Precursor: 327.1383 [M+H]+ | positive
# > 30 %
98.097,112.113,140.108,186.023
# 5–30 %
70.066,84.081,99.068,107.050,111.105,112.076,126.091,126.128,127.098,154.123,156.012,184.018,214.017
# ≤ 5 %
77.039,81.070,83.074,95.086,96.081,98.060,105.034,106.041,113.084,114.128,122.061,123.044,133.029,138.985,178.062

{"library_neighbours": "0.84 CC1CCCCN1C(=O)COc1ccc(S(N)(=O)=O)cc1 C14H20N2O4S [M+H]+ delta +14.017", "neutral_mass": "326.1300", "formula": "C15H22N2O4S", "smiles": "CC1CCCC(C)N1C(=O)COc1ccc(S(N)(=O)=O)cc1", "instrument": "Bruker timsTOF Pro 2", "collision_energy": "40 eV", "ccs": "185.8"}
